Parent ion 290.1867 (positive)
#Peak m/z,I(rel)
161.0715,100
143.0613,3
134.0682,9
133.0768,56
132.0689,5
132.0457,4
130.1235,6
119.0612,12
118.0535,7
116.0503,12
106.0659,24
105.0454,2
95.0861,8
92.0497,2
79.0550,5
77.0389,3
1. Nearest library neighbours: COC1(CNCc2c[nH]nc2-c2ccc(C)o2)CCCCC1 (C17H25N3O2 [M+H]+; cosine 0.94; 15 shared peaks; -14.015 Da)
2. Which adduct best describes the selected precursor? [M+H]+
3. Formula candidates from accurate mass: C16H23N3O2 (+1.4 ppm), C11H24ClN7 (+4.3 ppm), C11H23F4N3O (+5.9 ppm); 9 CHNOPSFCl formulas within 10 ppm
4. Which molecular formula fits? C16H23N3O2
5. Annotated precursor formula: C16H24N3O2+
6. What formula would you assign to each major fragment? 161.0715 C9H9N2O+, 133.0768 C8H9N2+, 119.0612 C7H7N2+, 118.0535 C7H6N2+, 95.0861 C7H11+
7. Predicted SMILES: c1(CNCC2(CO)CCCC2)c[nH]nc1-c1ccc(C)o1
8. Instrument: Bruker timsTOF Pro 2
9. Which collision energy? 40 eV
10. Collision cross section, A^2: 168.6
